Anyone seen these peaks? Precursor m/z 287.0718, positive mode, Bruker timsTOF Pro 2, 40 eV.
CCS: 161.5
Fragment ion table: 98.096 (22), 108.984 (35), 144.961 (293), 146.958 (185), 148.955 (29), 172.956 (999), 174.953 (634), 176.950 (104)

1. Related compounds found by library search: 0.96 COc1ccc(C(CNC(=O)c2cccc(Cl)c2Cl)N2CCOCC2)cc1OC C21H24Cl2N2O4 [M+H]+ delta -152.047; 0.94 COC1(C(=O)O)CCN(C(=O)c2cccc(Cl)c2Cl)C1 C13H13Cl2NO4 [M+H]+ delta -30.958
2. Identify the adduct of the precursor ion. [M+H]+
3. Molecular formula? C13H16Cl2N2O
4. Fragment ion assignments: 172.956 C7H3Cl2O+; 144.961 C6H3Cl2+; 108.984 C6H2Cl+
5. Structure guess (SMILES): NCC1CCN(C(=O)c2cccc(Cl)c2Cl)CC1
6. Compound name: 1-[1-(2,3-dichlorobenzoyl)piperidin-4-yl]methanamine
